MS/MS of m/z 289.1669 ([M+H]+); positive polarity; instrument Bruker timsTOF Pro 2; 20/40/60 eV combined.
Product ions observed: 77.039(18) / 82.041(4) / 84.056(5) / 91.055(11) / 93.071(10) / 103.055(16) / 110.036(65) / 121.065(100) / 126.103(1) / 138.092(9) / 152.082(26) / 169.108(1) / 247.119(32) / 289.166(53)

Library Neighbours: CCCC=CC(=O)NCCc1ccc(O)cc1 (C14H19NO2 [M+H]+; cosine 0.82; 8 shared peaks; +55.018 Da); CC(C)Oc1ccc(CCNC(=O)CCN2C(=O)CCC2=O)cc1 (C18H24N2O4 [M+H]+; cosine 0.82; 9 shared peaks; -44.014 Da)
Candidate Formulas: C10H23F3N4S (+0.2 ppm), C15H20N4O2 (+3.5 ppm), C15H28OS2 (+5.1 ppm), C14H24O6 (+8.1 ppm); 17 CHNOPSFCl formulas within 10 ppm
Formula: C15H20N4O2
Precursor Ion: C15H21N4O2+
Fragments: 247.119 C12H15N4O2+; 152.082 C7H10N3O+; 121.065 C8H9O+; 110.036 C4H4N3O+; 103.055 C8H7+; 93.071 C7H9+; 91.055 C7H7+; 77.039 C6H5+
Rdbe: 8
Smiles: CC(C)n1cc(NC(=O)NCCc2ccc(O)cc2)cn1
